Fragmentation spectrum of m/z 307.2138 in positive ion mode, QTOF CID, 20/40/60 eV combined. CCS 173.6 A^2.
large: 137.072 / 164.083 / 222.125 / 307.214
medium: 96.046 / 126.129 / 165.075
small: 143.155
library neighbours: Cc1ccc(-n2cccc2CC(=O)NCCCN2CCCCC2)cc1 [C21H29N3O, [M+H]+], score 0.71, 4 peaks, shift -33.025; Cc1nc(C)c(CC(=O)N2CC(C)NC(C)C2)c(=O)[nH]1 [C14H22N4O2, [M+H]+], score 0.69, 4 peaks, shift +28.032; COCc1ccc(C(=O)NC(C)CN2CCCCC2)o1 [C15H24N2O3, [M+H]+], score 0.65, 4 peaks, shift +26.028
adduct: [M+H]+
formula: C16H26N4O2
fragments: 222.125 C11H16N3O2+; 164.083 C8H10N3O+; 137.072 C7H9N2O+; 126.129 C8H16N+; 96.046 C5H6NO+
smiles: Cc1nc(C)c(CC(=O)NC(C)CN2CCCCC2)c(=O)[nH]1
